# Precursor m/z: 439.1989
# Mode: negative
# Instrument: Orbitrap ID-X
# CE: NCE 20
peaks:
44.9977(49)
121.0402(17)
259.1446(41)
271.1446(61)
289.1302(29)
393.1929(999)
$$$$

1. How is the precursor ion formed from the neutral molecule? [M+HCOO]-
2. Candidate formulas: C22H26N4O3 (+0.5 ppm), C21H31ClN2O3 (-4.1 ppm), C19H32F2O4S (+4.5 ppm); 38 CHNOPSFCl formulas within 5 ppm
3. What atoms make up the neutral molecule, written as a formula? C22H26N4O3
4. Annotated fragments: 393.1929 C22H25N4O3-, 271.1446 C16H19N2O2-, 259.1446 C15H19N2O2-
5. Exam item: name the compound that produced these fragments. N-(2-phenylethyl)-2-{[1-(pyridine-4-carbonyl)piperidin-3-yl]formamido}acetamide
6. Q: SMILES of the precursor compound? O=C(CNC(=O)C1CCCN(C(=O)c2ccncc2)C1)NCCc1ccccc1
